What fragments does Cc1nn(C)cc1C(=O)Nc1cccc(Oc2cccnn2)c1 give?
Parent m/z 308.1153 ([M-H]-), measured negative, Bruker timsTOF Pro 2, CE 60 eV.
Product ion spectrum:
# Mass	I(rel)
80.0380	9
95.0260	100
95.0618	18
134.0257	10
CCS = 180.2
